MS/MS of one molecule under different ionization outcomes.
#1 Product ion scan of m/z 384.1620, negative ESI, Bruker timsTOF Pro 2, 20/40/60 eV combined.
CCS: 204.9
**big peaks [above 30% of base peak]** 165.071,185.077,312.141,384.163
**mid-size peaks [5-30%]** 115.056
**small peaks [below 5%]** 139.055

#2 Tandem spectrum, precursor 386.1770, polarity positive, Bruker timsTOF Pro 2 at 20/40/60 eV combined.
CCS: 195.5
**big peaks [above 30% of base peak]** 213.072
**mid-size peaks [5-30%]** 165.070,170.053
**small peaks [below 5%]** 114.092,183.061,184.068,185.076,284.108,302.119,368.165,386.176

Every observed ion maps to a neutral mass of 385.1693 from 384.1620 as [M-H]-; 385.1697 from 386.1770 as [M+H]+.
Assigned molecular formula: C22H24FNO4. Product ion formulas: from the [M-H]- precursor, 312.141 C19H19FNO2-, 185.077 C13H10F-, 165.071 C13H9-. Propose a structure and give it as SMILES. c1(C(=O)N(CCC(=O)O)C2CCOCC2)ccc(-c2ccc(C)cc2)cc1F.
